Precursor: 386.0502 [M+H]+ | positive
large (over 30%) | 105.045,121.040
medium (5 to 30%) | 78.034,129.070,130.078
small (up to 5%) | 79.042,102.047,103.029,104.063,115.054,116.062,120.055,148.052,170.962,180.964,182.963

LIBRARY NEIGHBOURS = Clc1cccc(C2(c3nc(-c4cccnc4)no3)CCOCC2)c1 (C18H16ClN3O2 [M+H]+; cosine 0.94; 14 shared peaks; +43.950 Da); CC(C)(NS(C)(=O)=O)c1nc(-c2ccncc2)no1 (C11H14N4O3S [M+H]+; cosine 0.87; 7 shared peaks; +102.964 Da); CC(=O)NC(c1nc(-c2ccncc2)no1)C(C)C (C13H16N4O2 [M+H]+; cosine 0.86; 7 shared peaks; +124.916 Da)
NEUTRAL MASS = 385.0426
FORMULA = C18H16BrN3O2
FRAGMENTS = 130.078 C10H10+; 129.070 C10H9+; 121.040 C6H5N2O+; 105.045 C6H5N2+; 78.034 C5H4N+
SMILES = n1c(-c2cccnc2)noc1C1(c2ccc(Br)cc2)CCOCC1
NAME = 3-{5-[4-(4-bromophenyl)oxan-4-yl]-1,2,4-oxadiazol-3-yl}pyridine
INSTRUMENT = Bruker timsTOF Pro 2
COLLISION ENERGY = 60 eV
CCS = 193.5
